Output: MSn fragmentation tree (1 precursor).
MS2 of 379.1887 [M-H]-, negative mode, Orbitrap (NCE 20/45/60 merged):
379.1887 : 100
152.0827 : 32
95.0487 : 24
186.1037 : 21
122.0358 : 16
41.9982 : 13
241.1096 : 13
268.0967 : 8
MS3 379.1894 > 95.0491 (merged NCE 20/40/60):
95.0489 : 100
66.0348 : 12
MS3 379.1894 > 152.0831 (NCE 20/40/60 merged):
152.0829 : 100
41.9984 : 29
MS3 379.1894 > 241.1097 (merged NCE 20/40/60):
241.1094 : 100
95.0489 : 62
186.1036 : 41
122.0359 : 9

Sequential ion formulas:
C20H23N6O2- -(C16H18N3O2)-> C4H5N3-
C20H23N6O2- -(C13H13N3O)-> C7H10N3O-
{"formula": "C20H24N6O2", "smiles": "Cc1cc(NC(=O)Cn2nc3n(c2=O)CCCCC3)n(Cc2ccccc2)n1"}
